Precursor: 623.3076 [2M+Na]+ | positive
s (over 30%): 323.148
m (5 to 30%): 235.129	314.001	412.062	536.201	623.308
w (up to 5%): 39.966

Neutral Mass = 300.1586
Formula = C16H20N4O2
Precursor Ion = C32H40N8NaO4+
Groups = phenol, urea, benzene ring, pyrazole
Smiles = Cc1cc(NC(=O)N(Cc2cccc(O)c2)C2CC2)n(C)n1
Instrument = Bruker timsTOF Pro 2
Collision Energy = 20 eV
Ccs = 290.9
